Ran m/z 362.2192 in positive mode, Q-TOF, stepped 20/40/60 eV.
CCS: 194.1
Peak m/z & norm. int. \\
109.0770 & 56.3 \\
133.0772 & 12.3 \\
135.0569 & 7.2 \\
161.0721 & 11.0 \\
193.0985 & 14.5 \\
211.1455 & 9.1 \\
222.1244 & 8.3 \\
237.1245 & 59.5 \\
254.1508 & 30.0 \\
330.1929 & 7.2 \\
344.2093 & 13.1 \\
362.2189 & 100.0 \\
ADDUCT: [M+H]+
NEUTRAL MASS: 361.2114
PRECURSOR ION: C18H28N5O3+
FRAGMENTS: 254.1508 C12H20N3O3+, 237.1245 C12H17N2O3+, 109.0770 C6H9N2+
FORMULA: C18H27N5O3
SMILES: COCCn1nc2c(c1C(=O)NCc1[nH]nc(C)c1C)CC(C)OC2C
